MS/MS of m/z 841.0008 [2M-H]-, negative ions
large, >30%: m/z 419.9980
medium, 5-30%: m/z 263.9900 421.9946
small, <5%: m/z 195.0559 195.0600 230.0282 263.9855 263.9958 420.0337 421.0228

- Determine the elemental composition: C18H13Cl2N3O3S
- How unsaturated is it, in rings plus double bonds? 13
- Functional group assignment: amide, aniline nitrogen, sulfonamide, benzene ring, pyridine, aryl chloride
- Top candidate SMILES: O=C(Nc1cccnc1)c1cc(S(=O)(=O)Nc2ccc(Cl)cc2)ccc1Cl
- Name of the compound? 2-chloro-5-[(4-chlorophenyl)sulfamoyl]-N-(pyridin-3-yl)benzamide
- Instrument: Bruker timsTOF Pro 2
- Which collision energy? stepped 20/40/60 eV
- Collision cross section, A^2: 277.2
